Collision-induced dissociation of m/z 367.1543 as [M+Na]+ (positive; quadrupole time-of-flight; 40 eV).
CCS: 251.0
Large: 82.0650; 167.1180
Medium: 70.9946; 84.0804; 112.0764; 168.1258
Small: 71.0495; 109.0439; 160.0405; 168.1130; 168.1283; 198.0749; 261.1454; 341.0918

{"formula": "C18H21FN4O2", "smiles": "C=CCNC(=O)CN1CCCC1c1nc(Cc2ccc(F)cc2)no1", "name": "2-(2-{3-[(4-fluorophenyl)methyl]-1,2,4-oxadiazol-5-yl}pyrrolidin-1-yl)-N-(prop-2-en-1-yl)acetamide"}
